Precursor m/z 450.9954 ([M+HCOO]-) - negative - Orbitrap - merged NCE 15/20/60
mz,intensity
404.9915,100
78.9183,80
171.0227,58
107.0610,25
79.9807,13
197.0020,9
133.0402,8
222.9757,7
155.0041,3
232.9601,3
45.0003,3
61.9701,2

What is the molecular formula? C17H15BrN2O3S
Fragmentation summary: 404.9915 C17H14BrN2O3S-, 171.0227 C6H7N2O2S-, 78.9183 Br-
Ring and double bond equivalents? 11
Structure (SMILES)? NS(=O)(=O)c1cccc(NC(=O)C2C3Cc4c(Br)cccc4C32)c1
